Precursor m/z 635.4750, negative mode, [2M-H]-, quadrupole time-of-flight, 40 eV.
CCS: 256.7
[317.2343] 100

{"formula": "C18H30N4O"}
